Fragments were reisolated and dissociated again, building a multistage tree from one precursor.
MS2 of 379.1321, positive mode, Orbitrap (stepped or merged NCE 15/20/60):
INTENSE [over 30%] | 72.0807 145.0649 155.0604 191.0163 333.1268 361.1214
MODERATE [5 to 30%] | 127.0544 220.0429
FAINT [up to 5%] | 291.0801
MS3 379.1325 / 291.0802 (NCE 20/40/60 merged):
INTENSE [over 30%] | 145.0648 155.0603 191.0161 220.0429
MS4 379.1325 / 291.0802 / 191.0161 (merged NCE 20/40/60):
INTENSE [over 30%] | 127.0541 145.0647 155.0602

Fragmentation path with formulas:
C18H23N2O5S+, minus C4H8O2 gives C14H15N2O3S+, minus C4H8N2O gives C10H7O2S+
1. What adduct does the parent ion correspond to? [M+H]+
2. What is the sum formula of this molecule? C18H22N2O5S
3. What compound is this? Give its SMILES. CC(C)(CNC(=O)CCNS(=O)(=O)c1ccc2ccccc2c1)C(=O)O
4. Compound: 2,2-dimethyl-3-[3-(naphthalene-2-sulfonamido)propanamido]propanoic acid
